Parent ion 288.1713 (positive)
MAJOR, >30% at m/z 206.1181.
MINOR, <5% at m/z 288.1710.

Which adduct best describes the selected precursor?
[M+H]+
If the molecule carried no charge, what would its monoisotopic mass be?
287.1634
Formula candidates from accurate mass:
C16H21N3O2 (+2.3 ppm), C14H26NO3P (-3.5 ppm), C15H26ClNO2 (-4.1 ppm), C10H23F2N3O4 (-5.7 ppm), C11H21F4N3O (+6.8 ppm); 14 CHNOPSFCl formulas within 10 ppm
Elemental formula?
C16H21N3O2
Inferred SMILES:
Cc1cnn(CC2CCCCN2C(=O)c2ccc(C)o2)c1
Which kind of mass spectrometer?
Bruker timsTOF Pro 2
CE:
20 eV
CCS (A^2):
167.5
